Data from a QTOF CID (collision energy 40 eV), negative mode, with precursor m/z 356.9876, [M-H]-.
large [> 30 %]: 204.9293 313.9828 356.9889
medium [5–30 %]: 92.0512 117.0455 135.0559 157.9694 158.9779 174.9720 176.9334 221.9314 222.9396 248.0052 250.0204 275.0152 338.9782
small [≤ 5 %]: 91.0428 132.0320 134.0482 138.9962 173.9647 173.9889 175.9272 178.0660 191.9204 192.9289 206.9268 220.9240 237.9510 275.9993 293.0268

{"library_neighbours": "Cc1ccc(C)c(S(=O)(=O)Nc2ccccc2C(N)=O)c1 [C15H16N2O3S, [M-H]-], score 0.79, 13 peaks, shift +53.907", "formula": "C14H12Cl2N2O3S", "neutral_losses": "H2O (water) to 338.9782, CHNO (isocyanic acid) to 313.9828", "name": "2-(4,5-dichloro-2-methylbenzenesulfonamido)benzamide", "smiles": "O=C(N)c1ccccc1NS(=O)(=O)c1cc(Cl)c(Cl)cc1C"}
